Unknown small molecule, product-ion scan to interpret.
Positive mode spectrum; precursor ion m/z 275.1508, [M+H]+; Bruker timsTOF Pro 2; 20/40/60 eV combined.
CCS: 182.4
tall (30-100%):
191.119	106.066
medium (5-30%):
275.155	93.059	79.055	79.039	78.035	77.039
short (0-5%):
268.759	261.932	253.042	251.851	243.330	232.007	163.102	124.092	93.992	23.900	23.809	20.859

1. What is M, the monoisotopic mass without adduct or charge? 274.1430
2. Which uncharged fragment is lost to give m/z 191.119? C3H4N2O
3. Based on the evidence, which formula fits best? C14H18N4O2
4. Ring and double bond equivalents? 8
5. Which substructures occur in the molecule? alcohol, tertiary amine, pyridine, pyrrolidine
6. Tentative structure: Cc1noc(C2CC(O)CN2Cc2cccnc2C)n1
7. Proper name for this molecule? (3R,5R)-5-(3-methyl-1,2,4-oxadiazol-5-yl)-1-[(2-methylpyridin-3-yl)methyl]pyrrolidin-3-ol
